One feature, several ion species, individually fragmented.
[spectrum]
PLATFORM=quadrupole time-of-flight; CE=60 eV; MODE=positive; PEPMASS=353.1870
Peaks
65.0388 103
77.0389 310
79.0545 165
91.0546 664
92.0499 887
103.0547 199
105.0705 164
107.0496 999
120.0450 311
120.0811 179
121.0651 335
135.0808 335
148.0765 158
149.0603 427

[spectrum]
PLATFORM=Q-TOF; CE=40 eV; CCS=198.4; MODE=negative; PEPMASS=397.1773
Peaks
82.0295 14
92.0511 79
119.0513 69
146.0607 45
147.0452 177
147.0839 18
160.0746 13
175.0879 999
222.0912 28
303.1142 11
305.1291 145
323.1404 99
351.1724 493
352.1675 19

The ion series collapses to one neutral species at 352.1797 from 353.1870 as [M+H]+, 352.1791 from 397.1773 as [M+HCOO]-.
FORMULA	C21H24N2O3
FRAGMENTS	from the [M+HCOO]- precursor, 351.1724 C21H23N2O3-, 323.1404 C19H19N2O3-, 305.1291 C19H17N2O2-, 175.0879 C10H11N2O-, 147.0452 C9H7O2-
SMILES	CCOc1ccccc1CCC(=O)Nc1cccc(C(=O)NC2CC2)c1
NAME	N-cyclopropyl-3-[3-(2-ethoxyphenyl)propanamido]benzamide
